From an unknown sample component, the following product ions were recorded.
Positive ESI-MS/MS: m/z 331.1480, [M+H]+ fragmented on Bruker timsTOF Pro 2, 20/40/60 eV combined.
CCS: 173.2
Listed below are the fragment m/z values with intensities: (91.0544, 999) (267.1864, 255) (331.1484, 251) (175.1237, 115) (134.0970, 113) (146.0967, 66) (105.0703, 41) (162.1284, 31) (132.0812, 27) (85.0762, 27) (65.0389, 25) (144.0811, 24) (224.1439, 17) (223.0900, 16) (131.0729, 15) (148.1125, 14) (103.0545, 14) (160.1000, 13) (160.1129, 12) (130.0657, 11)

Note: [M+H]+ assumed; M = 331.1480 - 1.0073 = 330.1407 Da.
Accurate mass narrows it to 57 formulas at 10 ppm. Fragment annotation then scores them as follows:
C16H16F2N6 +0.8 ppm, 85%
C18H22N2O2S +1.6 ppm, 98%
C13H17F3N6O -2.6 ppm, 85%
C15H21ClF2N4 -4.7 ppm, 85%
C11H19FN8OS +6.3 ppm, 85%
Chosen: C18H22N2O2S. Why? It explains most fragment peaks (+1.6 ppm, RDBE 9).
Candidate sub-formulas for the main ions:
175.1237 C11H15N2+, loss of C7H8O2S
162.1284 C11H16N+, loss of C7H7NO2S
146.0967 C10H12N+, loss of C8H11NO2S
134.0970 C9H12N+, loss of C9H11NO2S
105.0703 C8H9+, loss of C10H14N2O2S
91.0544 C7H7+, loss of C11H16N2O2S; benzyl/tropylium
The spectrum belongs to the C18H22N2O2S compound CN1CCN(S(=O)(=O)Cc2ccccc2)C(c2ccccc2)C1.
